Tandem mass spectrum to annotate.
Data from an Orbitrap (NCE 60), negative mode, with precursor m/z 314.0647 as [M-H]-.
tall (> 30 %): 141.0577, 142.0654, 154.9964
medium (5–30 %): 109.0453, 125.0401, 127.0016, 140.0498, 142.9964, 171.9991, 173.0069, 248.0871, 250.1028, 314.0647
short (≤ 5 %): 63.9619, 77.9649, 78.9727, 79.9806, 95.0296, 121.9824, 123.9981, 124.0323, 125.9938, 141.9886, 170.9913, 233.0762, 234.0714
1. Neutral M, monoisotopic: 315.0729
2. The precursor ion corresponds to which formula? C17H13FNO2S-
3. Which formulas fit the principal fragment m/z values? 142.0654 C10H8N-, 141.0577 C10H7N-, 140.0498 C10H6N-, 127.0016 C6H4FS-, 109.0453 C7H6F-
4. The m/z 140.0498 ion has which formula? C10H6N-
5. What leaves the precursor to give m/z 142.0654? C7H5FO2S
6. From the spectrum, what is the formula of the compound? C17H14FNO2S
7. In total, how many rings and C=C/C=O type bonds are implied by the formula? 11
8. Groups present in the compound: aniline nitrogen, sulfonamide, benzene ring, aryl fluoride
9. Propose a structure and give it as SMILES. Cc1cc(F)ccc1S(=O)(=O)Nc1cccc2ccccc12
